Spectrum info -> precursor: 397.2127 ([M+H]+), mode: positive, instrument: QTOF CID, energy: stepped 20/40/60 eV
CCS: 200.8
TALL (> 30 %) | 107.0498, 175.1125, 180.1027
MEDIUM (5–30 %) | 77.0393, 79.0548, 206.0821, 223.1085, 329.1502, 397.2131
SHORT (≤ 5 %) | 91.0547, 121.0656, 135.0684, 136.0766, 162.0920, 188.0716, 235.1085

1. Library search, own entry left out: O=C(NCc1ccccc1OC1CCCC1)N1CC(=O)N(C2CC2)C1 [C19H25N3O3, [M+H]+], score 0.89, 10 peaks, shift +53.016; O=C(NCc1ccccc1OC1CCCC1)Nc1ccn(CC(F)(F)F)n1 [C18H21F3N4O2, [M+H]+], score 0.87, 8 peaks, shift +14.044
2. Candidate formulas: C14H30FN6O4P (+1.0 ppm), C23H28N2O4 (+1.3 ppm), C22H31F2O2P (+6.2 ppm), C17H33ClN2O6 (+6.8 ppm); 76 CHNOPSFCl formulas within 10 ppm
3. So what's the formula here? C23H28N2O4
4. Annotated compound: N-{[2-(cyclopentyloxy)phenyl]methyl}-2-(3-hydroxyphenyl)morpholine-4-carboxamide
5. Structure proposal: O=C(NCc1ccccc1OC1CCCC1)N1CCOC(c2cccc(O)c2)C1
